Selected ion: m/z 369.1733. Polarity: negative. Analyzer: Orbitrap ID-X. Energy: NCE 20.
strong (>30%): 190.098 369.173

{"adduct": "[M-H]-", "formula": "C20H23FN4O2", "smiles": "Cc1nc2c(c(C)c1CC(=O)NC(C)(C)c1ccc(F)cc1)c(=O)[nH]n2C"}
